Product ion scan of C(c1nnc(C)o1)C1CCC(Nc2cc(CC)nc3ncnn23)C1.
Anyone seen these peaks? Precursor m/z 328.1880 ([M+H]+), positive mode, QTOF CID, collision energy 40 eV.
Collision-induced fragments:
strong (>30%): 164.0937 165.1019
medium (5-30%): 99.0560 123.0673 122.0718 149.0701
weak (<5%): 67.0553 328.1880 137.0828
